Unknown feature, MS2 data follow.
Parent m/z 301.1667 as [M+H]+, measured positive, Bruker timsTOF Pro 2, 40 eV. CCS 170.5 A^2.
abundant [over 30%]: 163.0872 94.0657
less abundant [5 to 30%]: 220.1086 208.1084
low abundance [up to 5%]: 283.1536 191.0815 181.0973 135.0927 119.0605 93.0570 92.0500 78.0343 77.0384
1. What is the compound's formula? C16H20N4O2
2. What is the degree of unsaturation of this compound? 9
3. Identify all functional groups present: amide; aniline nitrogen; pyridine; morpholine
4. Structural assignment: O=C(NCCc1ccc[nH]1)c1cc(N2CCOCC2)ccn1
5. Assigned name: 4-(morpholin-4-yl)-N-[2-(1H-pyrrol-2-yl)ethyl]pyridine-2-carboxamide
